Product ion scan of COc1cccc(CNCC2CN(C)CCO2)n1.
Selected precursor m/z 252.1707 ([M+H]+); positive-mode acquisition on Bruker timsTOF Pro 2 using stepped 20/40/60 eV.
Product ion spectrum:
70.065 ... 38 [C4H8N+]
72.081 ... 88 [C4H10N+]
77.039 ... 76 [C6H5+]
79.042 ... 63 [C5H5N+]
79.054 ... 26 [C6H7+]
88.076 ... 173 [C4H10NO+]
92.050 ... 38 [C6H6N+]
94.065 ... 50 [C6H8N+]
100.076 ... 25 [C5H10NO+]
107.037 ... 46 [C6H5NO+]
114.092 ... 382 [C6H12NO+]
122.061 ... 305 [C7H8NO+]
151.087 ... 130 [C8H11N2O+]
177.103 ... 58 [C10H13N2O+]
252.171 ... 1000 [C13H22N3O2+]
Ion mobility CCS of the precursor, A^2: 152.4
